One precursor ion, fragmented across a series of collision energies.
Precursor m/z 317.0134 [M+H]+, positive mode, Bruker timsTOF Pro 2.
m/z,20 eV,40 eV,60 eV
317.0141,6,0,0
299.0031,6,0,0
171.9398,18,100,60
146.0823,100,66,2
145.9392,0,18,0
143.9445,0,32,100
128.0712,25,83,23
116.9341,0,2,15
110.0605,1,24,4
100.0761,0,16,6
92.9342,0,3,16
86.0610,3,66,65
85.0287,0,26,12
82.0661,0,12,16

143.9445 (C4H3BrN+) becomes the base peak at high energy, while 146.0823 (C6H12NO3+) holds that role at low energy.
Major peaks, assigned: 171.9398 C5H3BrNO+; 146.0823 C6H12NO3+; 143.9445 C4H3BrN+; 128.0712 C6H10NO2+; 110.0605 C6H8NO+; 100.0761 C5H10NO+; 86.0610 C4H8NO+; 85.0287 C4H5O2+. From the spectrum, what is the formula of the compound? C11H13BrN2O4. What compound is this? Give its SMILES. c1(Br)c[nH]c(C(=O)N2CCOC(CC(=O)O)C2)c1.
